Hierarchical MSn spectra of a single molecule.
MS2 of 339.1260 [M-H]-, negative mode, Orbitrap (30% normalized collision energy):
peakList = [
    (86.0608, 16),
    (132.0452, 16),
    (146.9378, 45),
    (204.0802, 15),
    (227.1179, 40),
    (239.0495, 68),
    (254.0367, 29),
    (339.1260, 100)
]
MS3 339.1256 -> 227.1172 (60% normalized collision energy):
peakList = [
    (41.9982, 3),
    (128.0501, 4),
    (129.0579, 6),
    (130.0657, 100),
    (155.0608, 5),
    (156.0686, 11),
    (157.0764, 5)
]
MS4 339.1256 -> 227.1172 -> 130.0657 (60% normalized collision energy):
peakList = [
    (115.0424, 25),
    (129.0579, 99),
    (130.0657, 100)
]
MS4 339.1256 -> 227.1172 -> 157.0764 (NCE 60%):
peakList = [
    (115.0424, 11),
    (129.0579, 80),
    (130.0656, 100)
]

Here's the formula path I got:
C20H20ClN2O- -(C6H5Cl)-> C14H15N2O- -(C5H7NO)-> C9H8N-
C20H20ClN2O- -(C6H5Cl)-> C14H15N2O- -(C4H6O)-> C10H9N2-
1. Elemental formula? C20H21ClN2O
2. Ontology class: Indoles
3. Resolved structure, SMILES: CC(C)C(=O)NCC(c1ccccc1Cl)c1c[nH]c2ccccc12
